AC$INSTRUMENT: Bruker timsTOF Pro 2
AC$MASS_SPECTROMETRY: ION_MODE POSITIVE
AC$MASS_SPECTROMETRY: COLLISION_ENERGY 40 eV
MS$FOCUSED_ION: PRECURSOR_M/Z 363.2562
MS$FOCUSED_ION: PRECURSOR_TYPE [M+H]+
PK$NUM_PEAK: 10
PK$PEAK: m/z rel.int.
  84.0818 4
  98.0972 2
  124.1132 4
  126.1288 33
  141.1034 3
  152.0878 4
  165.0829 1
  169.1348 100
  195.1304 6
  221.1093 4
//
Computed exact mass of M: 362.2482. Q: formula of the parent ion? C20H32FN4O+. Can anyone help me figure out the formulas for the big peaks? 195.1304 C11H16FN2+; 169.1348 C9H17N2O+; 152.0878 C9H11FN+; 126.1288 C8H16N+; 84.0818 C5H10N+. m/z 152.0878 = C9H11FN+. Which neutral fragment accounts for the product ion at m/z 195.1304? C9H16N2O. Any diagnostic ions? 84.0818 = tetrahydropyridinium (piperidine type). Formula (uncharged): C20H31FN4O. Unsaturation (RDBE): 7. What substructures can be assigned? tertiary amine, aniline nitrogen, urea, benzene ring, piperidine, piperazine, aryl fluoride. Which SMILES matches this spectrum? CCCN1CCC(NC(=O)N2CCN(c3ccccc3F)CC2C)CC1.
